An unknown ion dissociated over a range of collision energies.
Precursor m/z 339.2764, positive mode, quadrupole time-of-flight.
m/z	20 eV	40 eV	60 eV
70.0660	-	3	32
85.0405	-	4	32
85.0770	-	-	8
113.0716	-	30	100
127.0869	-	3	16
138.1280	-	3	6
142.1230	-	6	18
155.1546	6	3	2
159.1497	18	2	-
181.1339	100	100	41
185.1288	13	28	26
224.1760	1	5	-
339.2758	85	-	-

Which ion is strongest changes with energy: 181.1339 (C10H17N2O+) at the low end, 113.0716 (C5H9N2O+) at the high end.
{"adduct": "[M+H]+", "fragments": "185.1288 C9H17N2O2+, 181.1339 C10H17N2O+, 159.1497 C8H19N2O+, 142.1230 C8H16NO+, 127.0869 C6H11N2O+, 113.0716 C5H9N2O+, 85.0405 C3H5N2O+, 70.0660 C4H8N+", "formula": "C18H34N4O2", "smiles": "CC1CN(CCNC(=O)NC2CCN(C3CCCC3)C2)CC(C)O1", "name": "3-(1-cyclopentylpyrrolidin-3-yl)-1-[2-(2,6-dimethylmorpholin-4-yl)ethyl]urea"}
